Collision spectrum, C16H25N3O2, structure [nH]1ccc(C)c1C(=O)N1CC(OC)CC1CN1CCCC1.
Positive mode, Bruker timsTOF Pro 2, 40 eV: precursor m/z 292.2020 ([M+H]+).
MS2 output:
large (>30%): 114.092,221.129
medium (5-30%): 82.066,108.045,185.165,80.050
small (<5%): 72.081,121.076,149.071
Collision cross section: 170.9
